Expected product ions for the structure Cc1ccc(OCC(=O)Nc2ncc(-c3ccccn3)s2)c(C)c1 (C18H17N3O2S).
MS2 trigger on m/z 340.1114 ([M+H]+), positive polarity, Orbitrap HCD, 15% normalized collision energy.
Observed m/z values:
abundant (>30%): 340.111
less abundant (5-30%): 178.043, 219.046, 218.038
low abundance (<5%): 190.043, 177.036
